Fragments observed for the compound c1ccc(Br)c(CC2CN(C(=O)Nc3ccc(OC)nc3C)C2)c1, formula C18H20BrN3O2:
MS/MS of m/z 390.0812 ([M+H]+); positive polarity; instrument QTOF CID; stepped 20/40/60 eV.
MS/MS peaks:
105.0455=0.06 "C6H5N2+"
122.0484=0.08 "C6H6N2O+"
133.0405=0.09 "C7H5N2O+"
150.0432=0.30 "C7H6N2O2+"
165.0667=1.00 "C8H9N2O2+"
226.0228=0.04 "C10H13BrN+"
390.0816=0.13 "C18H21BrN3O2+"
